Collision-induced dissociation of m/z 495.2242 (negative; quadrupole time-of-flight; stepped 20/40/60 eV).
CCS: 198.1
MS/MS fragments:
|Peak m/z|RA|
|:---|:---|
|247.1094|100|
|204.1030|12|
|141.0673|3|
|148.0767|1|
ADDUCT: [2M-H]-
FORMULA: C13H16N2O3
FRAGMENTS: 247.1094 C13H15N2O3-, 204.1030 C12H14NO2-
SMILES: CC1NC(=O)N(Cc2cccc(O)c2)C(=O)C1C
